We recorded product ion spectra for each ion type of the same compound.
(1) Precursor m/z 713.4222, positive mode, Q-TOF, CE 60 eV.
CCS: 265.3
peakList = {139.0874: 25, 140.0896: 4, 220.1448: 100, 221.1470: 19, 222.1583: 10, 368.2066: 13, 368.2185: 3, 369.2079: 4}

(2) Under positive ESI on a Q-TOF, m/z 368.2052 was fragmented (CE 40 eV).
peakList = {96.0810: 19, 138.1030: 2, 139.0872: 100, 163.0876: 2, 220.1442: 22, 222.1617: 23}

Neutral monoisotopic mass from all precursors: 345.2165 from 713.4222 as [2M+Na]+, 345.2160 from 368.2052 as [M+Na]+.
Neutral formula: C18H27N5O2. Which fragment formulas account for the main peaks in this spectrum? from the [2M+Na]+ precursor, 368.2066 C18H27N5NaO2+; 220.1448 C12H18N3O+; 139.0874 C7H11N2O+. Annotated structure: C1CCCC(c2nnc(C3CCC3)o2)N1Cc1noc(C(C)(C)C)n1.
